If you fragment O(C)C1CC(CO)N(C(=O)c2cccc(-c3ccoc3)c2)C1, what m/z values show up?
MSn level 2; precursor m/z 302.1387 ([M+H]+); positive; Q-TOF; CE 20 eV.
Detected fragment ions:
# S [30-100%]
114.092 [C6H12NO+] / 171.045 [C11H7O2+] / 302.139 [C17H20NO4+]
# M [5-30%]
82.066 [C5H8N+] / 284.128 [C17H18NO3+]
